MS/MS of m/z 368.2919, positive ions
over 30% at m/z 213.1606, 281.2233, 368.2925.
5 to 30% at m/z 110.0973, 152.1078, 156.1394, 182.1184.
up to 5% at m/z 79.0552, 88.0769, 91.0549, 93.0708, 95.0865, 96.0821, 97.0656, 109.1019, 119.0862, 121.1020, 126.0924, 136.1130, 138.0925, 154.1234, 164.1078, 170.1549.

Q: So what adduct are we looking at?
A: [M+H]+
Q: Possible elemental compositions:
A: C13H37N9OS (+1.2 ppm), C20H37N3O3 (+3.1 ppm), C14H38N7O2P (+5.9 ppm), C17H39ClFN5 (-8.7 ppm); 14 CHNOPSFCl formulas within 10 ppm
Q: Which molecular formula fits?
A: C20H37N3O3
Q: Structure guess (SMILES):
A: CC(C)CC(CNC(=O)N1CCCC2(CCOCC2)C1)N1CCOCC1
Q: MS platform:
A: Bruker timsTOF Pro 2
Q: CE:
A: stepped 20/40/60 eV
Q: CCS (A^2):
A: 195.2
